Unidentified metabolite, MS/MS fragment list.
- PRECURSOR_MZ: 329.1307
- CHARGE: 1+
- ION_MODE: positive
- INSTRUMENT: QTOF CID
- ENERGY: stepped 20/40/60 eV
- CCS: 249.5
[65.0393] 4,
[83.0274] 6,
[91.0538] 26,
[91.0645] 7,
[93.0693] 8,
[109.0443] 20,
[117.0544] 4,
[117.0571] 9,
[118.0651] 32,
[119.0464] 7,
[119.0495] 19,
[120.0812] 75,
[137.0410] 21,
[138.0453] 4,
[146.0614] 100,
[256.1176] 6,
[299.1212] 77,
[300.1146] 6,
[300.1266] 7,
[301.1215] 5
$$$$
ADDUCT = [M+H]+
FORMULA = C18H17FN2O3
GROUPS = urea, benzene ring, aryl fluoride
SMILES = O=C(NCc1cc(F)cc2c1OCOC2)N1Cc2ccccc2C1
NAME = N-[(6-fluoro-2,4-dihydro-1,3-benzodioxin-8-yl)methyl]-2,3-dihydro-1H-isoindole-2-carboxamide
